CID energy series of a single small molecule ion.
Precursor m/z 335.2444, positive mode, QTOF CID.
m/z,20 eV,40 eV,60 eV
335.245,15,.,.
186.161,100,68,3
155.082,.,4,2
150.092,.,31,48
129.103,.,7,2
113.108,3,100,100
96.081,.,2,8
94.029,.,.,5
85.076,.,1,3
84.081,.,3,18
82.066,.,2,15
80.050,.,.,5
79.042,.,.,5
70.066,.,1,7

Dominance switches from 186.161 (C9H20N3O+) to 113.108 (C6H13N2+) across the collision energy range.
1. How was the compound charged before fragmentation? [M+H]+
2. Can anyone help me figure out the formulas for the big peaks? 186.161 C9H20N3O+, 150.092 C9H12NO+, 113.108 C6H13N2+, 84.081 C5H10N+, 82.066 C5H8N+
3. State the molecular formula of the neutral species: C18H30N4O2
4. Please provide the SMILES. CCNC(=O)CN1CCCN(C(=O)c2cc(CC(C)C)c[nH]2)CC1
5. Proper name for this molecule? N-ethyl-2-{4-[4-(2-methylpropyl)-1H-pyrrole-2-carbonyl]-1,4-diazepan-1-yl}acetamide
